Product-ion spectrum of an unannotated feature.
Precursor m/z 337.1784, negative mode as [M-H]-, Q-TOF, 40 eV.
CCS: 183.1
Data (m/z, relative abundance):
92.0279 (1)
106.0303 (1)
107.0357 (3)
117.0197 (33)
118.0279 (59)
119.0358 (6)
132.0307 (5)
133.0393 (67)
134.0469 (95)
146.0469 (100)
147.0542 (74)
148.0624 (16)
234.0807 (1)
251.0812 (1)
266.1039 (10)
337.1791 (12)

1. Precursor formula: C18H21N6O-
2. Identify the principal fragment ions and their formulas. 266.1039 C14H12N5O-; 148.0624 C6H6N5-; 146.0469 C6H4N5-; 134.0469 C5H4N5-; 132.0307 C5H2N5-; 119.0358 C5H3N4-; 117.0197 C5HN4-
3. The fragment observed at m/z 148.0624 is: C6H6N5-
4. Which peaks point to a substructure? 134.0469 = deprotonated adenine
5. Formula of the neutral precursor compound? C18H22N6O
6. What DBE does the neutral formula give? 11
7. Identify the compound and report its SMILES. COc1ccccc1C(CNc1ncnc2nc[nH]c12)N1CCCC1
